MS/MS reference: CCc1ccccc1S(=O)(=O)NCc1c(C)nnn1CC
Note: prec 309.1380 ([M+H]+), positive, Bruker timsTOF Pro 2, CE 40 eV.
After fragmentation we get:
105.071	100	C8H9+
111.067	74	C4H7N4+
83.061	22
103.055	15	C8H7+
79.055	15	C6H7+
96.056	12	C4H6N3+
124.087	12	C6H10N3+
309.138	12	C14H21N4O2S+
